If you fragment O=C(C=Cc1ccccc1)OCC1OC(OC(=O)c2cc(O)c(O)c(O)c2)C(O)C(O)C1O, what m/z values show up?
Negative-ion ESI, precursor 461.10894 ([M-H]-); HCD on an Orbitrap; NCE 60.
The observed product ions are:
mass/charge | 169.01427 | 161.06088 | 151.00374 | 147.04523 | 141.01941 | 125.02441 | 124.01659 | 123.00876 | 107.01383 | 95.01379 | 71.01372 | 59.01365
height | 34 | 67 | 13 | 41 | 13 | 96 | 25 | 100 | 28 | 11 | 16 | 23
ann | C7H5O5- | C10H9O2- | C7H3O4- | C9H7O2- | C6H5O4- | C6H5O3- | C6H4O3- | C6H3O3- | C6H3O2- | C5H3O2- | C3H3O2- | C2H3O2-
